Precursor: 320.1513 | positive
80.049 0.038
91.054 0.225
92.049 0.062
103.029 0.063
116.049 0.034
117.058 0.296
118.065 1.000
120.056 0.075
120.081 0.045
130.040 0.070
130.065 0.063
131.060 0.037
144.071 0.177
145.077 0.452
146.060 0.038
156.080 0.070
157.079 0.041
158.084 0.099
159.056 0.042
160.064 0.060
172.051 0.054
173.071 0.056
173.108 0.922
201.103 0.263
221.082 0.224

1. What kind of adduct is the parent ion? [M+H]+
2. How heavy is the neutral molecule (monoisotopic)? 319.1433
3. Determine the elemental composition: C18H17N5O
4. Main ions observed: 221.082 C13H9N4+, 201.103 C12H13N2O+, 173.108 C11H13N2+, 158.084 C10H10N2+, 145.077 C9H9N2+, 120.056 C6H6N3+, 118.065 C8H8N+, 117.058 C8H7N+
5. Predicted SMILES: N#Cc1ccc(NC2CC(=O)N(C3CC3)C2c2cccnc2)nc1
6. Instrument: Bruker timsTOF Pro 2
7. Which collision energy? 40 eV
8. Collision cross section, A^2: 186.4
